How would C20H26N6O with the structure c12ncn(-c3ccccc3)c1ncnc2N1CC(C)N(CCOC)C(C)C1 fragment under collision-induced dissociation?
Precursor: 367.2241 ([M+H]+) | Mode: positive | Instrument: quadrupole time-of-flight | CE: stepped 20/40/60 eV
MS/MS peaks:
big peaks (over 30%): 252.125 [C14H14N5+]; 367.224 [C20H27N6O+] | mid-size peaks (5 to 30%): 116.107 [C6H14NO+]; 195.067 [C11H7N4+]; 211.087; 212.093 [C11H10N5+]; 236.094 [C13H10N5+]; 292.156 [C17H18N5+]
